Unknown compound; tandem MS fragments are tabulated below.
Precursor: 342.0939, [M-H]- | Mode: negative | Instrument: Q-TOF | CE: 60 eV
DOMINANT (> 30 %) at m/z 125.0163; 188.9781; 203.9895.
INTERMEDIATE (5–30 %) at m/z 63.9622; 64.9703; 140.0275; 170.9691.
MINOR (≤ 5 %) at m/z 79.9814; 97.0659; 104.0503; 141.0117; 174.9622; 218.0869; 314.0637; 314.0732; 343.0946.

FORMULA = C16H22ClNO3S
SMILES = Cc1ccc(Cl)cc1S(=O)(=O)NCC1CCOC2(CCC2)C1
